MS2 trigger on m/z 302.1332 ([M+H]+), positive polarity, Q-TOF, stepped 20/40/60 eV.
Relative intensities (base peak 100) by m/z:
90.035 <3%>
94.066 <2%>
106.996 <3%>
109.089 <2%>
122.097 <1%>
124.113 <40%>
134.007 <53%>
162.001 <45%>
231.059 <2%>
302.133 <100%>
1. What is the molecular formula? C16H19N3OS
2. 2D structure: CC1CN(C2CC2)CC1NC(=O)c1cnc2ccsc2c1
3. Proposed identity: N-(1-cyclopropyl-4-methylpyrrolidin-3-yl)thieno[3,2-b]pyridine-6-carboxamide
